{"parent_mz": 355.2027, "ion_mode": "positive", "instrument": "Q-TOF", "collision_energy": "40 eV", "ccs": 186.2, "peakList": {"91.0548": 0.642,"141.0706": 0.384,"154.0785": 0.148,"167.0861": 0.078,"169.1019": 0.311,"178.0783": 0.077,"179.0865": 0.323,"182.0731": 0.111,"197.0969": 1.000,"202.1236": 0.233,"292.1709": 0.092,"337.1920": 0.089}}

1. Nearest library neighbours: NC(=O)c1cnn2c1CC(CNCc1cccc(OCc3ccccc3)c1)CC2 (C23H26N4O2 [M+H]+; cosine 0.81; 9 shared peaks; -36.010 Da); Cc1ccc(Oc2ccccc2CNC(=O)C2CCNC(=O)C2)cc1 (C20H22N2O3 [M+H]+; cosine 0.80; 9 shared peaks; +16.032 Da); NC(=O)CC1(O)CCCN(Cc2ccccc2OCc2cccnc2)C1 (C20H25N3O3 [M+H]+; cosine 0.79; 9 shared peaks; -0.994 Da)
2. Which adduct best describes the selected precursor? [M+H]+
3. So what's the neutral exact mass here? 354.1943
4. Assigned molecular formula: C21H26N2O3
5. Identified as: 2-(1-{[3-(benzyloxy)phenyl]methyl}-3-hydroxypiperidin-3-yl)acetamide
6. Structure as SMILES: NC(=O)CC1(O)CCCN(Cc2cccc(OCc3ccccc3)c2)C1
